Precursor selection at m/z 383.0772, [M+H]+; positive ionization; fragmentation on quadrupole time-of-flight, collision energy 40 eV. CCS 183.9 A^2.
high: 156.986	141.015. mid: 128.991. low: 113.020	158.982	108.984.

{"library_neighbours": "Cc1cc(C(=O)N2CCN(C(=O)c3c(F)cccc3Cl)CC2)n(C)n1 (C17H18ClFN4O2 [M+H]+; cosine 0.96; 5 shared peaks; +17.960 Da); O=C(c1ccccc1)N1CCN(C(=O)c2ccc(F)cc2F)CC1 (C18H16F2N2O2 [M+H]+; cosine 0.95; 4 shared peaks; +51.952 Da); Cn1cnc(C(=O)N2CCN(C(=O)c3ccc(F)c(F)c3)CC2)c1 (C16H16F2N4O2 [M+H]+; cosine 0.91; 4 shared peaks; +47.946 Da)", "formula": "C18H14ClF3N2O2", "precursor_ion": "C18H15ClF3N2O2+", "rdbe": "11", "smiles": "c1ccc(F)c(C(=O)N2CCN(C(=O)c3cccc(F)c3Cl)CC2)c1F", "name": "1-(2-chloro-3-fluorobenzoyl)-4-(2,6-difluorobenzoyl)piperazine"}
